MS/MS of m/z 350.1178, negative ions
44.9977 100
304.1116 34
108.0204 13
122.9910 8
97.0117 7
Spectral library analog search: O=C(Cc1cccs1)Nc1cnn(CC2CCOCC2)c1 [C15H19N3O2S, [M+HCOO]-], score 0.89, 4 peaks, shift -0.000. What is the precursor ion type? [M+HCOO]-. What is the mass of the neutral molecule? 305.1198. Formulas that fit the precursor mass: C15H19N3O2S (-0.7 ppm), C8H22ClFN5O2P (+4.0 ppm), C8H16FN9OS (+4.4 ppm); 22 CHNOPSFCl formulas within 5 ppm. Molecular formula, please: C15H19N3O2S. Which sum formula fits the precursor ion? C16H20N3O4S-. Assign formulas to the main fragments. 304.1116 C15H18N3O2S-; 122.9910 C6H3OS-; 108.0204 C4H2N3O-. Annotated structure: O=C(Cc1ccsc1)Nc1cnn(CC2CCCCO2)c1. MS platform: Orbitrap ID-X, MSn scans merged into one pseudo-MS2. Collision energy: merged NCE 15/20/40/60.
